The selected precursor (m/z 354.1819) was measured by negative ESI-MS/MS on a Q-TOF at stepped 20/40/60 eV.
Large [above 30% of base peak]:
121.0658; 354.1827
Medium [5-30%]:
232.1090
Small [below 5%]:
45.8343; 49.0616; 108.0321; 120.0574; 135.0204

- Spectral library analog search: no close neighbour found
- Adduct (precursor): [M-H]-
- Molecular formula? C20H25N3O3
- Label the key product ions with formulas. 232.1090 C12H14N3O2-, 121.0658 C8H9O-, 108.0321 C5H4N2O-
- Annotated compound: 4-(2,6-dimethylphenoxy)-N-(2-methoxypyridin-3-yl)piperidine-1-carboxamide
- SMILES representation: COc1ncccc1NC(=O)N1CCC(Oc2c(C)cccc2C)CC1
